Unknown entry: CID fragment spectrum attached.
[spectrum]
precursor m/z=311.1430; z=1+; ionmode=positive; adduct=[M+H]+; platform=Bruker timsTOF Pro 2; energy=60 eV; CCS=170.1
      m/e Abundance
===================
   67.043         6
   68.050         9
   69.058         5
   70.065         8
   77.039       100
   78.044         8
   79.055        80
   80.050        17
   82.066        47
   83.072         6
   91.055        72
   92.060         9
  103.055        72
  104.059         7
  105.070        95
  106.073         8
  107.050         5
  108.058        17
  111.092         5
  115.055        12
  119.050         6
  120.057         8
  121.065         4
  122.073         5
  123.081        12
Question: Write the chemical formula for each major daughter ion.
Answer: 105.070 C8H9+, 103.055 C8H7+, 91.055 C7H7+, 79.055 C6H7+, 77.039 C6H5+
Question: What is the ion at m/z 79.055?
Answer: C6H7+
Question: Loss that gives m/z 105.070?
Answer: C7H14N2O3S
Question: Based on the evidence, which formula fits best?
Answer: C15H22N2O3S
Question: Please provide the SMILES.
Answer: COc1cc(C)cc(C)c1S(=O)(=O)N1CCC2CNCC21
Question: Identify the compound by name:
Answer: (3aS,6aS)-1-(2-methoxy-4,6-dimethylbenzenesulfonyl)-octahydropyrrolo[2,3-c]pyrrole
